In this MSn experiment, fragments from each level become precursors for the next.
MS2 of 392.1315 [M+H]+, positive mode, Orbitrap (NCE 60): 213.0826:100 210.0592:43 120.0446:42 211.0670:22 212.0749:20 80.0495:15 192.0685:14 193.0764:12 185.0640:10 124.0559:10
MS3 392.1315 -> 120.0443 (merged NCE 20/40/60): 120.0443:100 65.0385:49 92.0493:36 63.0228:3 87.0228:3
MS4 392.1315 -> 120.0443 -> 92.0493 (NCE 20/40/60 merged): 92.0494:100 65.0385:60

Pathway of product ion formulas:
C21H16F2N5O+ -(C14H10F2N4)-> C7H6NO+ -(CO)-> C6H6N+
Which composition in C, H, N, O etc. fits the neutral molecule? C21H15F2N5O. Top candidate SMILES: Fc1ccccc1-n1nnc(C(=O)Nc2cccc(F)c2C)c1-c1ccncc1.
